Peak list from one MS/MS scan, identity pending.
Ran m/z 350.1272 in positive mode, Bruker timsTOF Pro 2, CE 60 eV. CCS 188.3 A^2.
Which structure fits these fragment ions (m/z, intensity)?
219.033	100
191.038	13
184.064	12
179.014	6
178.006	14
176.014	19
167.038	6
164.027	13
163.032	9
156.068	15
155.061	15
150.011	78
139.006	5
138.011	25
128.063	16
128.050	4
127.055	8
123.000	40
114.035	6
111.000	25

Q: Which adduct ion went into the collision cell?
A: [M+H]+
Q: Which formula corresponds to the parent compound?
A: C17H20ClN3O3
Q: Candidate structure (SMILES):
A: c1(C(=O)N2CC(CO)CC2CO)cn(-c2ccc(Cl)cc2)nc1C
